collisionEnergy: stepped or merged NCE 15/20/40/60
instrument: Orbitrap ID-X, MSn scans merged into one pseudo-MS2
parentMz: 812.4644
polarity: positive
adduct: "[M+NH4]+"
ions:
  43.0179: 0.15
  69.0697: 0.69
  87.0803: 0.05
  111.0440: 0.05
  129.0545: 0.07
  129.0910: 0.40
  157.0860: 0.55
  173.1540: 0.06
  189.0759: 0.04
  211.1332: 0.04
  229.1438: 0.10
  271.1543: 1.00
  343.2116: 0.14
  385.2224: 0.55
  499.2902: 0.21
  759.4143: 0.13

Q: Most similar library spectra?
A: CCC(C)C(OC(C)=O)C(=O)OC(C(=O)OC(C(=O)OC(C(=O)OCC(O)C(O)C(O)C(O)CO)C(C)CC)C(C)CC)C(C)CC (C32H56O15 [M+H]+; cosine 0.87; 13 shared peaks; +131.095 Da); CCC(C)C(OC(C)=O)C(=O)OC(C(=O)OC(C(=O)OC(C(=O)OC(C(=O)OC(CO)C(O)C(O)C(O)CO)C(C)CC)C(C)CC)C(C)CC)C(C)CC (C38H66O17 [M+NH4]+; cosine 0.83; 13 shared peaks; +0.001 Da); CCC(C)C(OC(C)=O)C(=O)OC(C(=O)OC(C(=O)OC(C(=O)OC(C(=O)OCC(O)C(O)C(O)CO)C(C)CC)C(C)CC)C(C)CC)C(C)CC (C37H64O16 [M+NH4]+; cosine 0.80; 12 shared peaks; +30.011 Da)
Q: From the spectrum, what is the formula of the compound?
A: C38H66O17
Q: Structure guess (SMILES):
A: O(C(=O)C(OC(=O)C(OC(C)=O)C(C)CC)C(C)CC)C(C(=O)OC(C(=O)OC(C(=O)OCC(O)C(O)C(O)C(O)CO)C(C)CC)C(C)CC)C(C)CC
